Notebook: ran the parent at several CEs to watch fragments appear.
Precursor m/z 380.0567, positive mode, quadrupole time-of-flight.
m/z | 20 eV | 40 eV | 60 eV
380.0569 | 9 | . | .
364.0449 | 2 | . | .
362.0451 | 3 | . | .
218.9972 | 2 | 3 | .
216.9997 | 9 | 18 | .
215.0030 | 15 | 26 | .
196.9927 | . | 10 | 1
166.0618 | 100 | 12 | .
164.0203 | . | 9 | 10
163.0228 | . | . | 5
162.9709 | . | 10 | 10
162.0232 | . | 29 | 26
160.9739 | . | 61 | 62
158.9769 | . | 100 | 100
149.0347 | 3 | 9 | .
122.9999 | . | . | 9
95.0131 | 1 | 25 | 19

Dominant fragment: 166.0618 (C7H8N3O2+) at low energy, 158.9769 (C7H5Cl2+) at high energy.
adduct	[M+H]+
fragments	215.0030 C10H9Cl2O+; 196.9927 C10H7Cl2+; 166.0618 C7H8N3O2+; 162.0232 C10H7Cl+; 158.9769 C7H5Cl2+
formula	C17H15Cl2N3O3
smiles	O=C(CCCc1ccc(Cl)c(Cl)c1)NCc1noc(-c2ccco2)n1
